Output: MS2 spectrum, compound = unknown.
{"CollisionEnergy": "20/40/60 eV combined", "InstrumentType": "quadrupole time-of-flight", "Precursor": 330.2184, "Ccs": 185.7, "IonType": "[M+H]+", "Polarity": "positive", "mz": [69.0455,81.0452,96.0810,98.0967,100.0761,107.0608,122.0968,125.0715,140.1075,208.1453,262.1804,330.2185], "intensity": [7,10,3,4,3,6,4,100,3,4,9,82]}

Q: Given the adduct [M+H]+, what is the neutral mass? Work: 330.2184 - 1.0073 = 329.2111 Da.
Exam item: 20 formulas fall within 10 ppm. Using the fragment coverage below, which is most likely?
C16H28FN3O3 -1.1 ppm, 94%
C19H27N3O2 +2.4 ppm, 100%
C12H24FN9O +7.1 ppm, 100%
C16H31N3O2S -7.8 ppm, 94%
Coverage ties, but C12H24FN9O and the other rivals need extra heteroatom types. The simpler C19H27N3O2 is right (+2.4 ppm; RDBE 8).
Sub-formulas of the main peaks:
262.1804 C16H24NO2+, loss of C3H4N2
208.1453 C11H18N3O+, loss of C8H10O
140.1075 C8H14NO+, loss of C11H14N2O
125.0715 C6H9N2O+, loss of C13H19NO
122.0968 C8H12N+, loss of C11H16N2O2
107.0608 C6H7N2+, loss of C13H21NO2
98.0967 C6H12N+, loss of C13H16N2O2
81.0452 C4H5N2+, loss of C15H23NO2
69.0455 C3H5N2+, loss of C16H23NO2
These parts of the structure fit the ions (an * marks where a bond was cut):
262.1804 *CC(O)CN1CCC(Oc2ccc(C)c(C)c2)CC1
208.1453 *C1CCN(CC(O)Cn2cccn2)CC1
140.1075 *CC(O)CN1CCC(*)CC1
125.0715 *CC(O)Cn1cccn1
Best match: Cc1ccc(OC2CCN(CC(O)Cn3cccn3)CC2)cc1C [C19H27N3O2]
